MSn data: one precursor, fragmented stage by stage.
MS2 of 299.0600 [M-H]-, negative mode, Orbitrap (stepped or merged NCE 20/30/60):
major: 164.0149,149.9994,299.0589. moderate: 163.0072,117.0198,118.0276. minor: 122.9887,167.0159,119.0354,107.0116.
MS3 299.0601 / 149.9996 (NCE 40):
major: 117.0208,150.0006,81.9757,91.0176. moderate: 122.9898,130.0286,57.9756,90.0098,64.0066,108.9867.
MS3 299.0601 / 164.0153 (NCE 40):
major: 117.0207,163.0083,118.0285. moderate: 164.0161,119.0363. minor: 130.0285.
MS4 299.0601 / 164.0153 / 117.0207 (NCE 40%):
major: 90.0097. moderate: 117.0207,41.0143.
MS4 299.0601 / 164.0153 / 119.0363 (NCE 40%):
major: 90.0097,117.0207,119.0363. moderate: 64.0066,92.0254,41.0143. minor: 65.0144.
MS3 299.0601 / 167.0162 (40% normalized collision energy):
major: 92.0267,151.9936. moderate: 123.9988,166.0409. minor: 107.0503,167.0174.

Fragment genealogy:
C14H11N4O2S-, minus C9H9O2 gives C5H2N4S-
C14H11N4O2S-, minus C6H4N4 gives C8H7O2S-
Which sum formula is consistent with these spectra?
C14H12N4O2S
Q: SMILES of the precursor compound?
COc1ccc(C(=O)CSc2ncnc3nc[nH]c23)cc1
